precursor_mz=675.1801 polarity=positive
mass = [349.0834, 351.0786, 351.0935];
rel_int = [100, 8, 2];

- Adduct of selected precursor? [2M+Na]+
- What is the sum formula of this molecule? C14H18N2O5S
- Instrument: Bruker timsTOF Pro 2
- CE: stepped 20/40/60 eV
- Collision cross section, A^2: 241.6
